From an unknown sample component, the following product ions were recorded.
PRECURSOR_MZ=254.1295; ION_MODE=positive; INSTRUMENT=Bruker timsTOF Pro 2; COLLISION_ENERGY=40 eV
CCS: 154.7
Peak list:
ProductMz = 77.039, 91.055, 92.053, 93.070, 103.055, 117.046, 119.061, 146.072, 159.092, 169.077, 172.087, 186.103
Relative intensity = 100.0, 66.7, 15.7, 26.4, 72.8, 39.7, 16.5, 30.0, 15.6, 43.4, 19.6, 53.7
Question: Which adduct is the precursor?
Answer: [M+H]+
Question: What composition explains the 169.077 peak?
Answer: C11H9N2+
Question: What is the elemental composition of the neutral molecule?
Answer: C15H15N3O
Question: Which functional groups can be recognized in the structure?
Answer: nitrile, pyridine, pyrrolidine, furan
Question: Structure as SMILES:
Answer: Cc1ccc(C#N)c(N2CCCC2c2ccco2)n1
Question: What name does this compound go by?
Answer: 2-[2-(furan-2-yl)pyrrolidin-1-yl]-6-methylpyridine-3-carbonitrile
